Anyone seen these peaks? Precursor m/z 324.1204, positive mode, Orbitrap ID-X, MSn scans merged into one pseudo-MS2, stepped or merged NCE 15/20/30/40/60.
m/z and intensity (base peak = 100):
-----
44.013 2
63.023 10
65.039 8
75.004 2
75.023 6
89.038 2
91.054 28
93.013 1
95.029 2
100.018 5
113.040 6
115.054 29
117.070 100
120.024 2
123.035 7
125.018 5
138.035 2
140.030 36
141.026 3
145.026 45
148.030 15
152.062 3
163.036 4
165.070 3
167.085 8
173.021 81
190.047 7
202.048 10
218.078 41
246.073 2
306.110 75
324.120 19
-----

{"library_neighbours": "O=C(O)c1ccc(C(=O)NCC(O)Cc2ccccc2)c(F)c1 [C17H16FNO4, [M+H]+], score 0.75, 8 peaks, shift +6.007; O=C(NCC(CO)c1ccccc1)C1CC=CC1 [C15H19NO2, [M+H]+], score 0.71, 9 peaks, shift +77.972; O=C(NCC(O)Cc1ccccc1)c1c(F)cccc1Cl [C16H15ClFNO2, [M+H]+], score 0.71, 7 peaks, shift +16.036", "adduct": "[M+H]+", "formula": "C17H16F3NO2", "diagnostic_ions": "91.054 = benzyl/tropylium", "rdbe": "9", "smiles": "O=C(NCC(O)Cc1ccccc1)c1cccc(C(F)(F)F)c1"}
